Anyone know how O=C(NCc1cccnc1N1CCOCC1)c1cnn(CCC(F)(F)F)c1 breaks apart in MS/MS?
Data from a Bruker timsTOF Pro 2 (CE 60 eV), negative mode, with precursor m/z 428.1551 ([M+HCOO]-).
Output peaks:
m/z 67.0304; rel_int 0.38 | m/z 79.0301; rel_int 0.10 | m/z 94.0299; rel_int 0.09 |
m/z 110.0362; rel_int 0.58 | m/z 123.0364; rel_int 0.09 | m/z 149.0358; rel_int 0.11 |
m/z 217.0711; rel_int 0.08 | m/z 286.1305; rel_int 1.00
CCS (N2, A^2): 199.7
